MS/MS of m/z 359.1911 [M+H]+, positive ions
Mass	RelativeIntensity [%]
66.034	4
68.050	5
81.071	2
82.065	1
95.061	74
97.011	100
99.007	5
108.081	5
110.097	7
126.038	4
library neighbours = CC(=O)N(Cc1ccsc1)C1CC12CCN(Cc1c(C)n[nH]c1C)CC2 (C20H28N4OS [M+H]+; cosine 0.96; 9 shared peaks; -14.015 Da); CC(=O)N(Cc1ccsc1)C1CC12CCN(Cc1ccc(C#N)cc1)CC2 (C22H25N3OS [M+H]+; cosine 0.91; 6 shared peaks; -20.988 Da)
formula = C19H26N4OS
precursor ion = C19H27N4OS+
fragments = 110.097 C7H12N+; 108.081 C7H10N+; 97.011 C5H5S+; 95.061 C5H7N2+; 68.050 C4H6N+
smiles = CC(=O)N(Cc1ccsc1)C1CC12CCN(Cc1c[nH]nc1C)CC2
instrument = Bruker timsTOF Pro 2
collision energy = 60 eV
ccs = 186.2
